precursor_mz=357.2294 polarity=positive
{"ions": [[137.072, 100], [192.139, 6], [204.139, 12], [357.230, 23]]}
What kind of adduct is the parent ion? [M+H]+. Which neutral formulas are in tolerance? C20H28N4O2 (+2.5 ppm), C13H33FN6S2 (+8.2 ppm), C25H28N2 (-8.8 ppm), C18H27F3N4 (+9.4 ppm); 33 CHNOPSFCl formulas within 10 ppm. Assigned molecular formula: C20H28N4O2. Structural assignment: CCN1CCOC(CNC(=O)c2c(C)nn(C)c2C)C1c1ccccc1. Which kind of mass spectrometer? Bruker timsTOF Pro 2. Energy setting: 20/40/60 eV combined. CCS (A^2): 190.8.
